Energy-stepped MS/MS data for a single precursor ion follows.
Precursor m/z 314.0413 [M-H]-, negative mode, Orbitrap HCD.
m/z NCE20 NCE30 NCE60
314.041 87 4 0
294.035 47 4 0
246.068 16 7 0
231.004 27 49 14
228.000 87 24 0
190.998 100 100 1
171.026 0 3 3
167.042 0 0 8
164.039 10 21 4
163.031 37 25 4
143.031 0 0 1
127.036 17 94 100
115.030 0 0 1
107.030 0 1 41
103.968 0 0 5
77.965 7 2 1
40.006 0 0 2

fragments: 294.035 C12H9FN3O3S-, 127.036 C7H5F2-, 107.030 C7H4F-
formula: C12H11F2N3O3S
smiles: Cc1cc(F)c(S(=O)(=O)Nc2nnc(C3CC3)o2)cc1F
name: N-(5-cyclopropyl-1,3,4-oxadiazol-2-yl)-2,5-difluoro-4-methylbenzene-1-sulfonamide
